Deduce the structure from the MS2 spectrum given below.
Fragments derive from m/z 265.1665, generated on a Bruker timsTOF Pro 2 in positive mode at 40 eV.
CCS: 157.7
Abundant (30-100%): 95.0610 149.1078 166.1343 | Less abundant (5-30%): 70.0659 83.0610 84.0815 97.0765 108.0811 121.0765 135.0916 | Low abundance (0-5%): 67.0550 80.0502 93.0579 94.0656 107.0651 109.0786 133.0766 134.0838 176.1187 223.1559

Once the [M+H]+ adduct is accounted for, M = 265.1665 - 1.0073 = 264.1592 Da.
My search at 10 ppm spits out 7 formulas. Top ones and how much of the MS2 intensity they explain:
C10H21FN4O3 -2.1 ppm, 9%
C13H20N4O2 +2.3 ppm, 88%
C11H25N2O3P -4.0 ppm, 11%
C8H21ClN8 +5.5 ppm, 10%
C13H20N4O2 accounts for the largest share of fragment intensity and is selected (+2.3 ppm, RDBE 6).
Interpreting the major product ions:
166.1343 C9H16N3+, loss of C4H5NO2
149.1078 C9H13N2+, loss of C4H8N2O2
121.0765 C7H9N2+, loss of C6H12N2O2
108.0811 C7H10N+, loss of C6H11N3O2
97.0765 C5H9N2+, loss of C8H12N2O2
95.0610 C5H7N2+, loss of C8H14N2O2
84.0815 C5H10N+, loss of C8H11N3O2; tetrahydropyridinium (piperidine type)
83.0610 C4H7N2+, loss of C9H14N2O2
70.0659 C4H8N+, loss of C9H13N3O2
Putative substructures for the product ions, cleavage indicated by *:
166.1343 *N1CCCCC1c1ccnn1C
149.1078 *CCCCC(*)c1ccnn1C
121.0765 *CCC(*)c1ccnn1C
97.0765 *C(*)c1ccnn1C
Verdict: CC(=O)NCC(=O)N1CCCCC1c1ccnn1C (formula C13H20N4O2).
